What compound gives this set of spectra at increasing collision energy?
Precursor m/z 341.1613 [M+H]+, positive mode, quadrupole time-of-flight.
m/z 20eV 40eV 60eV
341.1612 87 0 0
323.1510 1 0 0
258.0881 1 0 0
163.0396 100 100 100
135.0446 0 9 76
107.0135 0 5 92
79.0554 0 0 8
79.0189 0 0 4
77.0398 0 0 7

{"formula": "C18H20N4O3", "smiles": "O=C(c1ccc2c(c1)OCCO2)N1CCC(Nc2cccnn2)CC1"}
